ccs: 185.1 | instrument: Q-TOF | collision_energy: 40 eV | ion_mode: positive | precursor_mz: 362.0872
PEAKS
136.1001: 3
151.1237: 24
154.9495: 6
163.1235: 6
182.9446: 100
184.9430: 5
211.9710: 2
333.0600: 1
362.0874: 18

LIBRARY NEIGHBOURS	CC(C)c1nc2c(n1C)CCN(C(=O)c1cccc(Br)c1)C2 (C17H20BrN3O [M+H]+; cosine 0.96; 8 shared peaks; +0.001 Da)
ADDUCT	[M+H]+
FORMULA	C17H20BrN3O
PRECURSOR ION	C17H21BrN3O+
SMILES	CC(C)c1nc2c(n1C)CCN(C(=O)c1ccc(Br)cc1)C2
